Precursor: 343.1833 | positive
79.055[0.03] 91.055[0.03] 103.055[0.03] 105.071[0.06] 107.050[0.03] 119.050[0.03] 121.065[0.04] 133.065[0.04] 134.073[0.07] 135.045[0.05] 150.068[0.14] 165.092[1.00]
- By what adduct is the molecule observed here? [M+H]+
- Which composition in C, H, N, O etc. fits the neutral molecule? C17H24F2N2O3
- Proposed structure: COc1ccc(C(C)NC(=O)NC2CCC(F)(F)CC2)cc1OC
- Instrument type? Bruker timsTOF Pro 2
- Which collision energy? stepped 20/40/60 eV
- Collision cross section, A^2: 184.1
